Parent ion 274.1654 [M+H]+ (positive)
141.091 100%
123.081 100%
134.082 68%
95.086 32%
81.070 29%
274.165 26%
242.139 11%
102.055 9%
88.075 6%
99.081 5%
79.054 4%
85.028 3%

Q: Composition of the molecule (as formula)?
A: C13H23NO5
Q: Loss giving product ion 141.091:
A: C5H11NO3
Q: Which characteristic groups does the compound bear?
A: carboxylic acid, amide, methoxy
Q: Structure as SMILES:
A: COCCN(CC(=O)O)C(=O)CCC1CCC(C)O1
Q: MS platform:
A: Bruker timsTOF Pro 2
Q: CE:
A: 20 eV
Q: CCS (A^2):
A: 160.4
